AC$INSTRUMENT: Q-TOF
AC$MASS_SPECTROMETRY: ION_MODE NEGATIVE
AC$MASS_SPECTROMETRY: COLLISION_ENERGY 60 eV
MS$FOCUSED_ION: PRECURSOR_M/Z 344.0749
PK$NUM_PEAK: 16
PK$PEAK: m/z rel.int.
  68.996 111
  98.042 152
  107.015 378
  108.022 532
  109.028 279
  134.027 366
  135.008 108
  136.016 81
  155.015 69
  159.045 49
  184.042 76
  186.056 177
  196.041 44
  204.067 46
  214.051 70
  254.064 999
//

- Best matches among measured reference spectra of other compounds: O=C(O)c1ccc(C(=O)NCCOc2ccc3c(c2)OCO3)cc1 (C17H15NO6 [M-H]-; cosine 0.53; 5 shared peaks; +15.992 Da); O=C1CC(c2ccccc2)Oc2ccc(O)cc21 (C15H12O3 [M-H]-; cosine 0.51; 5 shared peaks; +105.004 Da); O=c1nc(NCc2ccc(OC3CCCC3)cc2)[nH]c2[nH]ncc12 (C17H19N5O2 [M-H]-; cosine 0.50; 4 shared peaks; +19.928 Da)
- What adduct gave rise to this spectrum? [M-H]-
- Mass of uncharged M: 345.0824
- Provide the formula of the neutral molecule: C15H14F3NO5
- Substructure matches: carboxylic acid, amide, benzene ring, pyrrolidine, trifluoromethyl
- Tentative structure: O=C(c1ccc2c(c1)OCCO2)N1CCC(C(=O)O)(C(F)(F)F)C1
